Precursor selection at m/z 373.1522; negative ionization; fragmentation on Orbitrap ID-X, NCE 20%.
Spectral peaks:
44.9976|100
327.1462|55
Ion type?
[M+HCOO]-
What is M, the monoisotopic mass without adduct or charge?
328.1535
Candidate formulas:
C9H22ClFN8O2 (+0.5 ppm), C17H20N4O3 (+1.4 ppm), C17H28O2S2 (+2.8 ppm), C12H21ClN8O (+4.0 ppm); 21 CHNOPSFCl formulas within 5 ppm
Which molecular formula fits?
C17H20N4O3
State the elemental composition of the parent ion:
C18H21N4O5-
Q: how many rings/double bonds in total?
10
Contained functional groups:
amide; furan; pyrazole
Give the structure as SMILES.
c1cc(-c2ccnn2C)oc1CNC(=O)CCc1c(C)noc1C
